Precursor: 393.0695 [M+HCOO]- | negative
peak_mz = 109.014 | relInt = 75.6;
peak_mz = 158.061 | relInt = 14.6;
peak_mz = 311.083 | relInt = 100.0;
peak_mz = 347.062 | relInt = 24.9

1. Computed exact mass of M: 348.0699
2. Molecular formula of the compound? C17H17ClN2O2S
3. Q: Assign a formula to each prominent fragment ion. 347.062 C17H16ClN2O2S-; 311.083 C17H15N2O2S-; 158.061 C10H8NO-
4. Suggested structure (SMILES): O=C(CCc1ccc(Cl)s1)NC1CCN(c2ccccc2)C1=O
5. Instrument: Bruker timsTOF Pro 2
6. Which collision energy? stepped 20/40/60 eV
7. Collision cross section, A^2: 194.3
